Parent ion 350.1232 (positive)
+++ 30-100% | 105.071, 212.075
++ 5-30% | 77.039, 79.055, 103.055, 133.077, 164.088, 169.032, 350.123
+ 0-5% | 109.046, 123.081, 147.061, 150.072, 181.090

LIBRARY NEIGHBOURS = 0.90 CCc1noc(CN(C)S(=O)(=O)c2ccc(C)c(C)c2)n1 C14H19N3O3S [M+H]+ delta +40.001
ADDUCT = [M+H]+
CANDIDATE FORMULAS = C13H15F4N5O2 (-0.8 ppm), C8H16ClF4N9 (+1.7 ppm), C14H19F3N3O2P (-2.2 ppm), C18H20FNO3S (+3.2 ppm), C12H21Cl2N7O (-7.3 ppm); 76 CHNOPSFCl formulas within 10 ppm
FORMULA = C18H20FNO3S
RDBE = 9
GROUPS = sulfonamide, benzene ring, morpholine, aryl fluoride
SMILES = CCc1ccc(S(=O)(=O)N2CCOCC2c2cccc(F)c2)cc1
INSTRUMENT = Bruker timsTOF Pro 2
COLLISION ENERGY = stepped 20/40/60 eV
CCS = 170.9
